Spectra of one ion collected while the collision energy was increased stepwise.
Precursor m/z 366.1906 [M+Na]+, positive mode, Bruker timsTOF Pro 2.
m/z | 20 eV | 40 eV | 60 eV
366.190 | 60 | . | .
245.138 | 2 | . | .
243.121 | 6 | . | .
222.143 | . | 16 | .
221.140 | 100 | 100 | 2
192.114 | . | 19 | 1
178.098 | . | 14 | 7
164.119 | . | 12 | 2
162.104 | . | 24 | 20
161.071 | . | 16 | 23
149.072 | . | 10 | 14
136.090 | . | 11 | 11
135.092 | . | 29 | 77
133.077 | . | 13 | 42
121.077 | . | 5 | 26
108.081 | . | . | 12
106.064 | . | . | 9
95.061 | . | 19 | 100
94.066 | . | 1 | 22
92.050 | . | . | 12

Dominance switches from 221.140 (C11H17N4O+) to 95.061 (C5H7N2+) across the collision energy range.
Determine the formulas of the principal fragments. 221.140 C11H17N4O+; 192.114 C10H14N3O+; 178.098 C9H12N3O+; 164.119 C9H14N3+; 162.104 C9H12N3+; 161.071 C9H9N2O+; 149.072 C8H9N2O+; 135.092 C8H11N2+. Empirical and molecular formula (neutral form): C18H25N5O2. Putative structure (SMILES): C1CCc2c(CN3CC(C(=O)NC)C(c4cnn(C)c4)C3)noc2C1.
